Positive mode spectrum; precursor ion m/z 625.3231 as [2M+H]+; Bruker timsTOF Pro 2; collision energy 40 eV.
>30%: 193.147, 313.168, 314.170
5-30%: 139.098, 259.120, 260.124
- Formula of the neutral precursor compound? C17H20N4O2
- Elucidated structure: O=C(NCc1nncn1C1CC1)c1ccccc1OCC1CC1
- Give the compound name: N-[(4-cyclopropyl-4H-1,2,4-triazol-3-yl)methyl]-2-(cyclopropylmethoxy)benzamide
